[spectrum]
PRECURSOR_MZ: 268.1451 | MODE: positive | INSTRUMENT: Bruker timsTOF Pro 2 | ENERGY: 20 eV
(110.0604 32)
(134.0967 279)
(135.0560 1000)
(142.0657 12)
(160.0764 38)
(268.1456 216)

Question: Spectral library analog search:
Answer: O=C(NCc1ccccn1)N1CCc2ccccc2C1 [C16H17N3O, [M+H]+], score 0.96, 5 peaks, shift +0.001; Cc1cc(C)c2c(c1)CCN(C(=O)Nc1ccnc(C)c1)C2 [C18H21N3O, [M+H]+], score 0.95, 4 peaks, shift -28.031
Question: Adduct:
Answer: [M+H]+
Question: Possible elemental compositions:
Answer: C16H17N3O (+2.5 ppm), C10H19F2N3O3 (-6.1 ppm), C11H17F4N3 (+7.3 ppm); 11 CHNOPSFCl formulas within 10 ppm
Question: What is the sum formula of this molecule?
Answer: C16H17N3O
Question: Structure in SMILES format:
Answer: Cc1cnccc1NC(=O)N1CCc2ccccc2C1
